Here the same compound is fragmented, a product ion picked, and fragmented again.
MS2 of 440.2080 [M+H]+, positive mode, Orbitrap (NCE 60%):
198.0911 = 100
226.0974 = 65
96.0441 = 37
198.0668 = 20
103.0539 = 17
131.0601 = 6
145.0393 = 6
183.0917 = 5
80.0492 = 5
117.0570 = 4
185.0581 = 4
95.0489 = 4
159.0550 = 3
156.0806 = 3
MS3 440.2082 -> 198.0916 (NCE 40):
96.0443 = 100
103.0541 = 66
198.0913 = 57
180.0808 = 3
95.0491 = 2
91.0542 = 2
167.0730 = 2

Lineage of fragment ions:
C26H26N5O2+ -(C13H14N4O)-> C13H12NO+
Which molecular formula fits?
C26H25N5O2
Structure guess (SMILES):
O=C(Nc1cc(C2CC2)nn1-c1ccccc1)NC(Cn1ccccc1=O)c1ccccc1
